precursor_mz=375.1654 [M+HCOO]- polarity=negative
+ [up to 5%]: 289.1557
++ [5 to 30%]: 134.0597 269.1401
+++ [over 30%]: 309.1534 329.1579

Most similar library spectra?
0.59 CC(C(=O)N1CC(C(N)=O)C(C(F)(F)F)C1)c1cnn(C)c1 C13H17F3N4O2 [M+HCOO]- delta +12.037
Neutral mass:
330.1667
Which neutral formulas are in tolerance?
C15H21F3N4O (+1.4 ppm), C9H26N6O5S (-4.1 ppm), C12H28ClFN4OS (+4.7 ppm); 43 CHNOPSFCl formulas within 10 ppm
What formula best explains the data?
C15H21F3N4O
Sum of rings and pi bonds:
6
Functional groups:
amide, trifluoromethyl
Structure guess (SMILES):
O=C(NCCc1nnc2n1CCC2)C1CCCCC1C(F)(F)F
MS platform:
Bruker timsTOF Pro 2
Energy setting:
20 eV
Collision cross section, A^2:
181.2
